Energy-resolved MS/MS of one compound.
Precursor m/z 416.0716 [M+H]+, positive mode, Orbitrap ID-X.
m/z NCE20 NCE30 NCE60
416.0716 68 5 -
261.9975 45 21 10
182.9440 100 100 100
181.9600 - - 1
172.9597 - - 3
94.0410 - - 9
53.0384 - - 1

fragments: 261.9975 C11H9BrN3+; 182.9440 C7H4BrO+
formula: C18H18BrN5O2
smiles: CCCc1cc(=O)nc(-n2nc(C)cc2NC(=O)c2ccccc2Br)[nH]1
